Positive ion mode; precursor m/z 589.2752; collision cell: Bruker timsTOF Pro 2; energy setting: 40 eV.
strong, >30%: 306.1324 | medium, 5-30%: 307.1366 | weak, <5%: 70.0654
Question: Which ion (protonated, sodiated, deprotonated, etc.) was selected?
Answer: [2M+Na]+
Question: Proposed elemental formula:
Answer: C15H17N5O
Question: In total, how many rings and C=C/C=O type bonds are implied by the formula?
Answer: 10
Question: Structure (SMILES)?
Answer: O=C(c1ccccn1)N1CCCN(c2ncccn2)CC1
